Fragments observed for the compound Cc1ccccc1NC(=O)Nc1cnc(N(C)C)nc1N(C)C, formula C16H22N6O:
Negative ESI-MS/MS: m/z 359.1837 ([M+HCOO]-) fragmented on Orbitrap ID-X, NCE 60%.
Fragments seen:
big peaks (> 30 %) at m/z 44.9977 / 106.0656 [C7H8N-].
mid-size peaks (5–30 %) at m/z 122.0593 / 137.0826 [C6H9N4-] / 180.1248 [C8H14N5-].
small peaks (≤ 5 %) at m/z 164.0933 [C7H10N5-] / 165.1013 [C7H11N5-].
